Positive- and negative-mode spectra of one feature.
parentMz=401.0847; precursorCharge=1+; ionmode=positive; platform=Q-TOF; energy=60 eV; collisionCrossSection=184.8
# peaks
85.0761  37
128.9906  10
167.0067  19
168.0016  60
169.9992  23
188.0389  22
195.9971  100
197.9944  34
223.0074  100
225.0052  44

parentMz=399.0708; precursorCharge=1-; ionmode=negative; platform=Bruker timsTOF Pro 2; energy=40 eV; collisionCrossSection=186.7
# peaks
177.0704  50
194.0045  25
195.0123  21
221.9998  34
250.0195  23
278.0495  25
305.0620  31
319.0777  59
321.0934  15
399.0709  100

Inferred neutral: 400.0774 from 401.0847 as [M+H]+; 400.0781 from 399.0708 as [M-H]-
FORMULA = C16H18ClFN4O3S
FRAGMENTS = from the [M+H]+ precursor, 128.9906 C6H3ClF+
SMILES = CC1CN(C(=O)c2c[nH]nc2-c2ccc(F)c(Cl)c2)CCN1S(C)(=O)=O
